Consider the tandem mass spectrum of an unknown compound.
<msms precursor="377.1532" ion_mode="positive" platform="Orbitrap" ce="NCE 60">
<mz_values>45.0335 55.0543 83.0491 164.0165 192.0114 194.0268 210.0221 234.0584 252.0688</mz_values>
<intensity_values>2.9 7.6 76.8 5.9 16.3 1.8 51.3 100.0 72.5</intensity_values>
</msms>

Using [M+H]+, the arithmetic 377.1532 - 1.0073 gives 376.1459 Da for M.
56 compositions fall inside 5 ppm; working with C19H24N2O4S (+0.7 ppm; RDBE 9).
Fragments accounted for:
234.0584 C12H12NO2S+, loss of C7H13NO2
192.0114 C9H6NO2S+, loss of C10H19NO2
164.0165 C8H6NOS+, loss of C11H19NO3
83.0491 C5H7O+, loss of C14H18N2O3S
55.0543 C4H7+, loss of C15H18N2O4S
Cleavage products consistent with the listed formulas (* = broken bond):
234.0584 *C(=O)c1c(C)sc2ccn(CCC)c(=O)c12
192.0114 *C(=O)c1c(C)sc2ccn(*)c(=O)c12
164.0165 *c1c(C)sc2ccn(*)c(=O)c12
Hit: 3-{1,4-DIOXA-8-AZASPIRO[4.5]DECANE-8-CARBONYL}-2-METHYL-5-PROPYL-4H,5H-THIENO[3,2-C]PYRIDIN-4-ONE, C19H24N2O4S, CCCn1ccc2sc(C)c(C(=O)N3CCC4(CC3)OCCO4)c2c1=O
